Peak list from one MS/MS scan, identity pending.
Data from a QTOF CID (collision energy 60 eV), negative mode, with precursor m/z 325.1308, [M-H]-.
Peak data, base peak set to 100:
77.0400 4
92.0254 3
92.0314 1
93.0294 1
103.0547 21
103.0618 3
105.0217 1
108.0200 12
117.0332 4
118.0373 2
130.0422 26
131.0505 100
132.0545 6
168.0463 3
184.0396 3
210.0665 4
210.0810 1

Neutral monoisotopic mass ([M-H]-): 325.1308 + 1.0073 = 326.1381 Da
Note: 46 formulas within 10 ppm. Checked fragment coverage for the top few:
C17H18N4O3 +0.6 ppm, 99%
C14H19FN4O4 -2.9 ppm, 96%
C11H19N8O2P +3.7 ppm, 99%
C10H15FN10O2 +5.3 ppm, 99%
Fragment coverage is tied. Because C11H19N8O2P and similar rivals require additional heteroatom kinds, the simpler C17H18N4O3 is chosen (+0.6 ppm; RDBE 11).
Product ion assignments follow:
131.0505 C9H7O-, loss of C8H10N4O2
130.0422 C7H4N3-, loss of C10H13NO3
108.0200 C4H2N3O-, loss of C13H15NO2
103.0547 C8H7-, loss of C9H10N4O3
77.0400 C6H5-, loss of C11H12N4O3
Fragment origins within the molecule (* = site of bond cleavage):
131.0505 *C1=Cc2ccccc2OC1
108.0200 *C(=O)Nc1cnn(*)c1
77.0400 *c1ccccc1*
The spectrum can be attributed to N-{1-[(dimethylcarbamoyl)methyl]-1H-pyrazol-4-yl}-2H-chromene-3-carboxamide, C17H18N4O3, CN(C)C(=O)Cn1cc(NC(=O)C2=Cc3ccccc3OC2)cn1.
